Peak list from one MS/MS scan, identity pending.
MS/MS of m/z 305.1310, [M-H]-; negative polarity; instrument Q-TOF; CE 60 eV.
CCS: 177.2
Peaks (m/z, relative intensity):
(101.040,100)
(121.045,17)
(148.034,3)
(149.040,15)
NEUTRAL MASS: 306.1380
FRAGMENTS: 121.045 C8H6F-, 101.040 C8H5-
FORMULA: C16H19FN2O3
RDBE: 8
SMILES: O=C(NCCN1CCOCC1)C1=Cc2cc(F)ccc2OC1
NAME: 6-fluoro-N-[2-(morpholin-4-yl)ethyl]-2H-chromene-3-carboxamide
